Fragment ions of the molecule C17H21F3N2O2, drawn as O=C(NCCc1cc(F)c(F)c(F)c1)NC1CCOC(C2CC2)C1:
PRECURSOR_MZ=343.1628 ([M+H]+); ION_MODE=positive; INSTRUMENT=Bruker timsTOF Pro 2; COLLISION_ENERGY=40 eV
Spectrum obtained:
mz,intensity,formula
79.0542,999,C6H7+
91.0546,694,C7H7+
159.0420,333,C8H6F3+
107.0856,332,C8H11+
77.0386,247,C6H5+
105.0705,224,
81.0700,218,C6H9+
74.0603,163,C3H8NO+
